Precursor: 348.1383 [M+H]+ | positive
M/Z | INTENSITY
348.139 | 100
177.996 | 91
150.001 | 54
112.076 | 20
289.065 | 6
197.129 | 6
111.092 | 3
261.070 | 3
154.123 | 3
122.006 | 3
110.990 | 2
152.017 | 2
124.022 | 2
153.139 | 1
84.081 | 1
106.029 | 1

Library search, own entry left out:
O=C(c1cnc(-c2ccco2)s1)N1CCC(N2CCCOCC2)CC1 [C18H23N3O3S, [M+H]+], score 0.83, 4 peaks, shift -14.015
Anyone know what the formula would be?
C17H21N3O3S
Assigned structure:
CC(C)NC(=O)C1CCN(C(=O)c2cnc(-c3ccco3)s2)CC1
Instrument:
Bruker timsTOF Pro 2
Energy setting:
stepped 20/40/60 eV
Collision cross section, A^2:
184.2
